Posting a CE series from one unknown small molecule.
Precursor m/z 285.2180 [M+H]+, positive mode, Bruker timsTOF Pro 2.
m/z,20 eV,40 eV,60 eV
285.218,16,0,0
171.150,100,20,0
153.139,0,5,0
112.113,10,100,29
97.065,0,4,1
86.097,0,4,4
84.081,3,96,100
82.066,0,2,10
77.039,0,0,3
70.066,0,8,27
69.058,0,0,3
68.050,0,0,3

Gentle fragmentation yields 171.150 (C9H19N2O+) as the main ion, while stronger fragmentation makes 84.081 (C5H10N+) the main ion.
FRAGMENTS: 171.150 C9H19N2O+, 112.113 C7H14N+, 84.081 C5H10N+, 70.066 C4H8N+
FORMULA: C15H28N2O3
SMILES: CC(C)N1CCCC(N(C)C2(CO)CCOCC2)C1=O
